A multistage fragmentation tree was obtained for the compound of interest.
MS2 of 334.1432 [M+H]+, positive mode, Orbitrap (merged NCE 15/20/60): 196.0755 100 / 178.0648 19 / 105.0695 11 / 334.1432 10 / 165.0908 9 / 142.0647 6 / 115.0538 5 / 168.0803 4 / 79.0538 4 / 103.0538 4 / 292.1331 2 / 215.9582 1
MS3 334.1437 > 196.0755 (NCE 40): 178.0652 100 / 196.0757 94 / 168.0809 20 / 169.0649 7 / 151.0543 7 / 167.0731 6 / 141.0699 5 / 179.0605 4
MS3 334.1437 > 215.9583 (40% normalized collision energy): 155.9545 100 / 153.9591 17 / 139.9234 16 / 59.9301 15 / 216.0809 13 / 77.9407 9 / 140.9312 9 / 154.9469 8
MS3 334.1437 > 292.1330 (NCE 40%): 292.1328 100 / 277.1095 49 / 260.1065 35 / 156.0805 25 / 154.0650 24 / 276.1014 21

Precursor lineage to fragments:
C21H20NO3+ -(C8H10O2)-> C13H10NO+
C21H20NO3+ -(C2H2O)-> C19H18NO2+
{"formula": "C21H19NO3", "name": "1-(2,4-dimethoxyphenyl)-1,4-dihydrobenzo[f]quinolin-3(2H)-one", "smiles": "COc1ccc(C2CC(=O)Nc3ccc4ccccc4c32)c(OC)c1"}
